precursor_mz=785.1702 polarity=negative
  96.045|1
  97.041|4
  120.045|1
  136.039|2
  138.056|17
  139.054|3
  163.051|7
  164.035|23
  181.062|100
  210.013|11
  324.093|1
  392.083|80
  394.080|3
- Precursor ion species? [2M-H]-
- what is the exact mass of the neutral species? 393.0892
- Provide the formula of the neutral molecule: C18H17ClFN3O4
- What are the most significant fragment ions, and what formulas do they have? 181.062 C8H9N2O3-; 164.035 C8H6NO3-; 138.056 C7H8NO2-
- Index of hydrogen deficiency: 11
- Best-matching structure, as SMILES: Cc1cc(O)cc(=O)n1CC(=O)NC1CC(=O)N(c2ccc(Cl)c(F)c2)C1
- Instrument: Bruker timsTOF Pro 2
- CE: 60 eV
- Collision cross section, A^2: 262.8
